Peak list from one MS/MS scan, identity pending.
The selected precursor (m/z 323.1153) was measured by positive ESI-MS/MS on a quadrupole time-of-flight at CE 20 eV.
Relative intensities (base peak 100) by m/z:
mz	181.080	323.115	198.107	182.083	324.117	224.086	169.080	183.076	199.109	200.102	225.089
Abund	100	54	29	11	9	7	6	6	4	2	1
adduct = [M+H]+
neutral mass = 322.1075
formula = C12H17F3N4OS
smiles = O=C(NCCc1csc(N2CCCC2)n1)NCC(F)(F)F
